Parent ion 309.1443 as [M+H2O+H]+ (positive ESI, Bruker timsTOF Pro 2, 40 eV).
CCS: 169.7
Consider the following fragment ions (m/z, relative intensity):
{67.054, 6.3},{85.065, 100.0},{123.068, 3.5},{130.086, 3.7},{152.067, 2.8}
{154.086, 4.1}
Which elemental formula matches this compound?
C15H18N2O4
Known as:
3-(3,4-dimethoxyphenyl)-5-(oxan-2-yl)-1,2,4-oxadiazole
Predicted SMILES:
COc1ccc(-c2noc(C3CCCCO3)n2)cc1OC
